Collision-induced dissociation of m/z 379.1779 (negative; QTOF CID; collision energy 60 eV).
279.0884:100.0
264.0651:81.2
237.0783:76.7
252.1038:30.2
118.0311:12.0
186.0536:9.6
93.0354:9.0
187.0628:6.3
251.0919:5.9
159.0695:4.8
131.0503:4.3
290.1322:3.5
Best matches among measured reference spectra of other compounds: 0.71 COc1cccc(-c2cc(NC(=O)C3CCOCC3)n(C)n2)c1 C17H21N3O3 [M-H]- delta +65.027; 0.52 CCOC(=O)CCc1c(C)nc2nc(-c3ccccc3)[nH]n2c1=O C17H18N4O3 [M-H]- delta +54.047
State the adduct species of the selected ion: [M-H]-
Formula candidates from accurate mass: C21H24N4O3 (+0.9 ppm), C18H28ClF3N2O (+2.5 ppm), C16H33ClN4S2 (+4.4 ppm), C13H28F4N4O2S (-4.6 ppm); 68 CHNOPSFCl formulas within 10 ppm
Neutral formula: C21H24N4O3
Deduce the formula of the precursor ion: C21H23N4O3-
RDBE: 12
Assigned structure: COc1ccc(-n2c(C)c(C)c3c(NC(=O)C4CCOCC4)ncnc32)cc1
